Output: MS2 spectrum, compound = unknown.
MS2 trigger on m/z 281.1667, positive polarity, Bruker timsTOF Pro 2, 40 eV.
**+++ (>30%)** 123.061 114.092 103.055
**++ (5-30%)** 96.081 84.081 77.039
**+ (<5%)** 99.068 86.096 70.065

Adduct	[M+H]+
Neutral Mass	280.1587
Precursor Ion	C15H22FN2O2+
Fragments	123.061 C8H8F+, 114.092 C6H12NO+, 103.055 C8H7+, 99.068 C5H9NO+, 96.081 C6H10N+, 84.081 C5H10N+, 77.039 C6H5+, 70.065 C4H8N+
Diagnostic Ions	77.039 = phenyl
Formula	C15H21FN2O2
Rdbe	6
Groups	amide; tertiary amine; benzene ring; morpholine; aryl fluoride
Smiles	CC1CN(CC(=O)NC(C)c2ccc(F)cc2)CCO1
